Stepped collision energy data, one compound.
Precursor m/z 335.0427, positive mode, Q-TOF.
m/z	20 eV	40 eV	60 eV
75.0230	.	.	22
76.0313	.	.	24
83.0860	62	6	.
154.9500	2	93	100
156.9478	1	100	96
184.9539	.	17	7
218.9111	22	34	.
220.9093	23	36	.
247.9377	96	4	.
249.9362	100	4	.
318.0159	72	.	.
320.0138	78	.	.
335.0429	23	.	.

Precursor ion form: [M+H]+
Dominant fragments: 318.0159 C12H17BrNO2S+, 247.9377 C7H7BrNO2S+, 218.9111 C6H4BrO2S+, 154.9500 C6H4Br+, 83.0860 C6H11+, 76.0313 C6H4+, 75.0230 C6H3+
Formula: C12H19BrN2O2S
Which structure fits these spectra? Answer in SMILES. CCC(N)(CC)CNS(=O)(=O)c1ccccc1Br
